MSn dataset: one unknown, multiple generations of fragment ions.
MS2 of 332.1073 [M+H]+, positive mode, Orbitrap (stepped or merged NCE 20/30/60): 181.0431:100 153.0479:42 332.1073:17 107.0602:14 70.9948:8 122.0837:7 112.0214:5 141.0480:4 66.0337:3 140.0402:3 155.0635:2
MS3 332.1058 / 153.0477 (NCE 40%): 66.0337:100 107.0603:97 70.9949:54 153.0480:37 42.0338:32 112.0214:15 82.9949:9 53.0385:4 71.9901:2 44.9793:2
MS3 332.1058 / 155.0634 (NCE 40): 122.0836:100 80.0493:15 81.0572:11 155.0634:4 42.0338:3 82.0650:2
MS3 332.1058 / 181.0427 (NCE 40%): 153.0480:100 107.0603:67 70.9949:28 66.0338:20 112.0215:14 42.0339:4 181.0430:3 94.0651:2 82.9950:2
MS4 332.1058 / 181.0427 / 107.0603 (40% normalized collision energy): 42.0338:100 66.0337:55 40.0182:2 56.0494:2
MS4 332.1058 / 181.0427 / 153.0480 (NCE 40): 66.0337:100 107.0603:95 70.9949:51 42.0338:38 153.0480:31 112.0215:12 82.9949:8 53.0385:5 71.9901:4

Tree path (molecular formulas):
C16H18N3O3S+, minus C9H9NO3 gives C7H9N2S+
C16H18N3O3S+, minus C9H7NO3 gives C7H11N2S+
C16H18N3O3S+, minus C8H9NO2 gives C8H9N2OS+, minus C2H2OS gives C6H7N2+
C16H18N3O3S+, minus C8H9NO2 gives C8H9N2OS+, minus CO gives C7H9N2S+
Formula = C16H17N3O3S
Smiles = COC(=O)c1cccc(NC(=O)CSc2cc(C)nc(C)n2)c1
